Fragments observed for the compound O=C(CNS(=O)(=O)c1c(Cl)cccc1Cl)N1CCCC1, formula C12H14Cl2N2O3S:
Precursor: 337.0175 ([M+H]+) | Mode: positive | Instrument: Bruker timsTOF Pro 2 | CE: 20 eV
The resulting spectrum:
#mass/charge;I(rel);Annotation
70.0652;2;C4H8N+
72.0808;10;C4H10N+
98.0602;15;C5H8NO+
127.0865;4;C6H11N2O+
163.0538;4;C5H11N2O2S+
191.0491;100;C6H11N2O3S+
208.9232;4;C6H3Cl2O2S+
237.9497;5;C7H6Cl2NO2S+
337.0177;61;C12H15Cl2N2O3S+
Ion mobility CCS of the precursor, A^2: 169.3
